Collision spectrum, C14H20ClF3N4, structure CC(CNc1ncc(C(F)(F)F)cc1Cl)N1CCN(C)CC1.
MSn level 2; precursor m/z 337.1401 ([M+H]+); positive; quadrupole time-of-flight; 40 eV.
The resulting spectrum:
237.0405 100
141.1392 6
209.0090 5
101.1079 4
98.0971 4
197.0094 3
Collision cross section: 171.8
